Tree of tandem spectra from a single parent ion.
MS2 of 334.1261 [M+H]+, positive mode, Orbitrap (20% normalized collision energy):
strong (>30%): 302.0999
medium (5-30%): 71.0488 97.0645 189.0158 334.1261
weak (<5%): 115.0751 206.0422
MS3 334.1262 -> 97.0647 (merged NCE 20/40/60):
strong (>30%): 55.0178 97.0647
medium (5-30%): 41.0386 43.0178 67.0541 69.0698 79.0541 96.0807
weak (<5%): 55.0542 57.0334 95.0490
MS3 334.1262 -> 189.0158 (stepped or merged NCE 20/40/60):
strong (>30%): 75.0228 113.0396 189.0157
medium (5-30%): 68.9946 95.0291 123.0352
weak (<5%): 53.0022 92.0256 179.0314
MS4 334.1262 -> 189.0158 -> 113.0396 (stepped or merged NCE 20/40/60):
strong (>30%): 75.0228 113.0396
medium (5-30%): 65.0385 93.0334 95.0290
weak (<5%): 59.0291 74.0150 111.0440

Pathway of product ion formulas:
C15H19F3NO4+ -(C9H10F3NO3)-> C6H9O+
C15H19F3NO4+ -(C7H15NO2)-> C8H4F3O2+
{"formula": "C15H18F3NO4", "smiles": "C1CCOC1C(COC)NC(=O)c1ccc(OC(F)(F)F)cc1"}
